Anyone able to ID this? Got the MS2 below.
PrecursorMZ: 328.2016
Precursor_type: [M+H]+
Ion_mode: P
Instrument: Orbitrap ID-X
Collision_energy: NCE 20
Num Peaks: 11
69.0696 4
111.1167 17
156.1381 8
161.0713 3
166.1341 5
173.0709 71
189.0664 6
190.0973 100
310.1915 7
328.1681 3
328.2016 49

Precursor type [M+H]+; M(neutral) = 328.2016 - 1.0073 = 327.1943 Da.
For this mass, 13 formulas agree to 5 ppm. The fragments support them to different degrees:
C9H23F2N9O2 +0.1 ppm, 93%
C19H25N3O2 -1.1 ppm, 100%
C14H26ClN7 +1.5 ppm, 91%
C12H22FN9O +3.6 ppm, 62%
Given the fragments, C19H25N3O2 is the most plausible formula (-1.1 ppm; RDBE 9).
MS2 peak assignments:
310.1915 C19H24N3O+, loss of water (H2O)
190.0973 C10H12N3O+, loss of C9H14O
189.0664 C10H9N2O2+, loss of C9H17N
173.0709 C10H9N2O+, loss of C9H17NO
166.1341 C9H16N3+, loss of C10H10O2
156.1381 C9H18NO+, loss of C10H8N2O
111.1167 C8H15+, loss of C11H11N3O2
69.0696 C5H9+, loss of C14H17N3O2
Fragment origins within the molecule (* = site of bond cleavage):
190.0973 *NCCc1nnc(-c2ccccc2)o1
173.0709 *CCc1nnc(-c2ccccc2)o1
156.1381 *NC(=O)C1CCC(C)(C)CC1
111.1167 *C1CCC(C)(C)CC1
Verdict: CC1(C)CCC(C(=O)NCCc2nnc(-c3ccccc3)o2)CC1 (formula C19H25N3O2).
